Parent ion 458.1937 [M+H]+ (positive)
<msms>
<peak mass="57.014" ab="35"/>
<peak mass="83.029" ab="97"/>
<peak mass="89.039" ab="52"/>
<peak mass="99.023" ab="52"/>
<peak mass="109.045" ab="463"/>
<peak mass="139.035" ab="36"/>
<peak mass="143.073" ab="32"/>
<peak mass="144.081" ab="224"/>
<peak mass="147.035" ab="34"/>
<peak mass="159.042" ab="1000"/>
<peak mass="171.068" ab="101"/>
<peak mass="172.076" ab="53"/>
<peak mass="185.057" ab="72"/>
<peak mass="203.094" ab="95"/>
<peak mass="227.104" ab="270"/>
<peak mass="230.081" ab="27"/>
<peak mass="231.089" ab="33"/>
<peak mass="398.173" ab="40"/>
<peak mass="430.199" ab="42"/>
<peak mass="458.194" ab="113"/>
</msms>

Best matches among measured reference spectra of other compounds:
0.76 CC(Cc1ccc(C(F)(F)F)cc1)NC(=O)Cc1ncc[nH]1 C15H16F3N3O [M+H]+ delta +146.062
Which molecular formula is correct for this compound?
C26H26F3NO3
Which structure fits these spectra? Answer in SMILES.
O=C(O)CC1CCc2c1[nH]c1ccc(OCc3ccc(C4CCCC4)c(C(F)(F)F)c3)cc21
What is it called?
Etrasimod
Which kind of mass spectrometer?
Orbitrap ID-X, MSn scans merged into one pseudo-MS2
Energy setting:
stepped or merged NCE 20/30/40/60
